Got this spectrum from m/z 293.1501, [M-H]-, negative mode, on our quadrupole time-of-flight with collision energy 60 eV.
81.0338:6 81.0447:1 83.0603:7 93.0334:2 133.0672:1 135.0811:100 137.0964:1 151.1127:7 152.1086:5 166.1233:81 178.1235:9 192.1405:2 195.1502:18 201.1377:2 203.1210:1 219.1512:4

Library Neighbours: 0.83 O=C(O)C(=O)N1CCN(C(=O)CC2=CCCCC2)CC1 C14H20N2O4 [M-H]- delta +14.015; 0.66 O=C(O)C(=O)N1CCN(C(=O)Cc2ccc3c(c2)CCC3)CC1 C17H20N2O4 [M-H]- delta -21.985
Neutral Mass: 294.1580
Candidate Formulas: C9H23N6O3P (+1.5 ppm), C15H22N2O4 (-2.0 ppm), C15H25ClF2O (+4.0 ppm); 21 CHNOPSFCl formulas within 10 ppm
Formula: C15H22N2O4
Fragments: 195.1502 C11H19N2O-, 166.1233 C10H16NO-, 135.0811 C9H11O-
Smiles: O=C(O)C(=O)N1CCN(C(=O)CC2CC3CCC2C3)CC1
